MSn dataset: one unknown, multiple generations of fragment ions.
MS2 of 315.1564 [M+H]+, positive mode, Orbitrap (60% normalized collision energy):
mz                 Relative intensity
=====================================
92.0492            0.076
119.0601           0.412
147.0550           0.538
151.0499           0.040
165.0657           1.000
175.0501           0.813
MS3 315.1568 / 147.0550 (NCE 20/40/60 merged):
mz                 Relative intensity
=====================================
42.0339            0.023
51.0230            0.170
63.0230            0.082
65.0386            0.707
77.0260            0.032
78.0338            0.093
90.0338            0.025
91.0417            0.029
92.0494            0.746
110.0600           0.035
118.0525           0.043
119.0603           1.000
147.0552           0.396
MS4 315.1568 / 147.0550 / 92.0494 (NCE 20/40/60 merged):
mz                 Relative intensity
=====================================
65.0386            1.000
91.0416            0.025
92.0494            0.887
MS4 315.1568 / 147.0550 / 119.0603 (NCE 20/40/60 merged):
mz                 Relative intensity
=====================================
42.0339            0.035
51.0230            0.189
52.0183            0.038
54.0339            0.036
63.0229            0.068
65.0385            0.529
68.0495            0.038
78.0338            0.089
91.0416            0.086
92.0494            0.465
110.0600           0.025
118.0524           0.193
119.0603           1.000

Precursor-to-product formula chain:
C15H19N6O2+, minus C7H12N4O gives C8H7N2O+, minus C2HNO gives C6H6N+
C15H19N6O2+, minus C7H12N4O gives C8H7N2O+, minus CO gives C7H7N2+
{"formula": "C15H18N6O2", "smiles": "CC(C)c1n[nH]c(CNC(=O)c2ccc3[nH]c(=O)n(C)c3c2)n1"}
